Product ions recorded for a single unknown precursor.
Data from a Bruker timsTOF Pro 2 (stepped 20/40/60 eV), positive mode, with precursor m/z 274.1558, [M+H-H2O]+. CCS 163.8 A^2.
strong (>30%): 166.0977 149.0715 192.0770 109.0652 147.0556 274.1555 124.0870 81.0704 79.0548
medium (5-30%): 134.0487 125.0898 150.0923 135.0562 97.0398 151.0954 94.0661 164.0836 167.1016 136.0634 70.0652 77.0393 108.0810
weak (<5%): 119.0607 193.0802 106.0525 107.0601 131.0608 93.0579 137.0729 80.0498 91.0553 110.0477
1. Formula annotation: C15H21N3O3
2. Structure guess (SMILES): CC(O)(CC(=O)N1CCCC1c1ccc(O)nn1)C1CC1
